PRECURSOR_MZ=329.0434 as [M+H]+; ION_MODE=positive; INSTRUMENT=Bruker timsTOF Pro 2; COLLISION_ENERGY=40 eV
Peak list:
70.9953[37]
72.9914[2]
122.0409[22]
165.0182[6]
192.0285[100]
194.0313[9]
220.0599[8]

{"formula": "C13H13FN2O3S2", "fragments": "192.0285 C10H7FNS+", "smiles": "CC(C(N)=O)S(=O)(=O)Cc1csc(-c2ccc(F)cc2)n1", "name": "2-{[2-(4-fluorophenyl)-1,3-thiazol-4-yl]methanesulfonyl}propanamide"}
